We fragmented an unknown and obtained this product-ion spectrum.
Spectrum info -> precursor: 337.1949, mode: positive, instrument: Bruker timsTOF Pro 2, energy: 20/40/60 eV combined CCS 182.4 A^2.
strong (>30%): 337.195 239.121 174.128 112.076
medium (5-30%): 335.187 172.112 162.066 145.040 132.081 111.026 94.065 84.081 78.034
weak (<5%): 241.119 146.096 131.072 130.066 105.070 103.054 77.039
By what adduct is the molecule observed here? [M+H]+
Q: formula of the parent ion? C18H29N2O2S+
Assigned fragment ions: 239.121 C12H19N2OS+, 162.066 C10H10O2+, 112.076 C6H10NO+
Suggest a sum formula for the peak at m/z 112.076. C6H10NO+
Which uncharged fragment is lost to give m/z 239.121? C6H10O
Give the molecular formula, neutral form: C18H28N2O2S
Assigned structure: CC(C)(C)CC(=O)N1CCC(C(=O)NCCc2cccs2)CC1
